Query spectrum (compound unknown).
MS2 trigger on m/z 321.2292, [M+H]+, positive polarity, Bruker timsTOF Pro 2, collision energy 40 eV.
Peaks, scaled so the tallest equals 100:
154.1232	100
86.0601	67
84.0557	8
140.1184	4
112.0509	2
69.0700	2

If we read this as [M+H]+, the neutral should be 321.2292 - 1.0073 = 320.2219 Da.
Formula: C17H28N4O2, +2.2 ppm, RDBE 6 (one of 12 candidates at 10 ppm).
My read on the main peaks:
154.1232 C9H16NO+, loss of C8H13N3O
140.1184 C7H14N3+, loss of C10H15NO2
86.0601 C4H8NO+, loss of C13H21N3O
84.0557 C3H6N3+, loss of C14H23NO2
Assign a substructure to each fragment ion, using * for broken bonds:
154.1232 *C1COCCN1C1CCCC1
140.1184 *Nc1cnn(C(C)(C)C)c1
86.0601 *C1COCCN1*
84.0557 *Nc1cnn(*)c1
The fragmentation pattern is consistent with CC(C)(C)n1cc(NC(=O)C2COCCN2C2CCCC2)cn1, formula C17H28N4O2.
